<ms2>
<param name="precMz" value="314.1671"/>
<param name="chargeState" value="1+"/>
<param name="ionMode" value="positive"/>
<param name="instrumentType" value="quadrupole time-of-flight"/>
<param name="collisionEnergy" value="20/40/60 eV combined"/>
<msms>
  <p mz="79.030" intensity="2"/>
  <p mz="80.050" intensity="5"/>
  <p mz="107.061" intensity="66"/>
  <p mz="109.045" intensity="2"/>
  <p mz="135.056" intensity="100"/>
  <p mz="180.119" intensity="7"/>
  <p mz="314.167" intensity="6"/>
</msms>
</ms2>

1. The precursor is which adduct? [M+H]+
2. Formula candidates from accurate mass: C12H28ClN3O2S (+2.4 ppm), C18H20FN3O (+2.5 ppm), C10H27N5O2S2 (-2.5 ppm), C18H23N3S (-4.6 ppm); 27 CHNOPSFCl formulas within 10 ppm
3. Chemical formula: C18H20FN3O
4. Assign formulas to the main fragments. 180.119 C11H15FN+; 135.056 C7H7N2O+; 107.061 C6H7N2+; 80.050 C5H6N+
5. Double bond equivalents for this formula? 10
6. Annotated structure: O=C(CCc1ccncn1)N1CCCCC1c1ccc(F)cc1
